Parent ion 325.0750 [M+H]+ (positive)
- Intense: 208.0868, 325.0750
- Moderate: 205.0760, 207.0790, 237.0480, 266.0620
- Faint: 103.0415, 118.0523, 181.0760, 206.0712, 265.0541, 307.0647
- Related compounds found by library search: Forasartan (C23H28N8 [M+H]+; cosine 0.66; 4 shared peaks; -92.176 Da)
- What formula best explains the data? C16H12N4O2S
- Moieties: carboxylic acid, thioether, benzene ring, imidazole
- Connectivity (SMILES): O=C(O)CSc1nnc2n(-c3ccccc3)c3ccccc3n12
- Instrument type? Orbitrap ID-X, MSn scans merged into one pseudo-MS2
- Which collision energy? stepped or merged NCE 15/20/40/45/60
